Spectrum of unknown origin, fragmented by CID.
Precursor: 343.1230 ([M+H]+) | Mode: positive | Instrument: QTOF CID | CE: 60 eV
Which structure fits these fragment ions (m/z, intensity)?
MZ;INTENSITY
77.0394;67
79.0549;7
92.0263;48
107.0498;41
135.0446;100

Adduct [M+H]+ -> M = 343.1230 - 1.0073 = 342.1157 Da
Taking C17H18N4O2S from the 79 candidates at 10 ppm (+2.0 ppm error, RDBE 11).
Fragment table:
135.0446 C8H7O2+, loss of C9H12N4S; methylenedioxybenzyl or methoxybenzoyl
107.0498 C7H7O+, loss of C10H12N4OS
79.0549 C6H7+, loss of C11H12N4O2S
77.0394 C6H5+, loss of C11H14N4O2S; phenyl
Formula C17H18N4O2S - structure COc1ccc(C(=O)N2CCN(c3snc(C)c3C#N)CC2)cc1.
